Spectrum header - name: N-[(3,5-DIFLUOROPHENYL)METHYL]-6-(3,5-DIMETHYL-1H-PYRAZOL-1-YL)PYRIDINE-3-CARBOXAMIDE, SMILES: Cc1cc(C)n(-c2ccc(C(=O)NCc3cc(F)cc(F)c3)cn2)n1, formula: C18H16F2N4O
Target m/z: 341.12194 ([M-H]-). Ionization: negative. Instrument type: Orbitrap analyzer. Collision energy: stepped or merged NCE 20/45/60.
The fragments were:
strong (>30%): 341.12171 [C18H15F2N4O-] 95.06088 [C5H7N2-] 172.08729 [C10H10N3-]
medium (5-30%): 168.02594 113.02029 [C6H3F2-]
weak (<5%): 138.01544
